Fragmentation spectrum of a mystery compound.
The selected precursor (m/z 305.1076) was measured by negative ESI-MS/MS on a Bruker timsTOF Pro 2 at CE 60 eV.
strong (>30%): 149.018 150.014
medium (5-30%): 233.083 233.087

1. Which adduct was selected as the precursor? [M-H]-
2. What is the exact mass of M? 306.1150
3. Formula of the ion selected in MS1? C14H17N4O2S-
4. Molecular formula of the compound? C14H18N4O2S
5. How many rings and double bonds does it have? 8
6. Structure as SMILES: CCOC(=O)N1CCC(Nc2ncnc3ccsc23)CC1
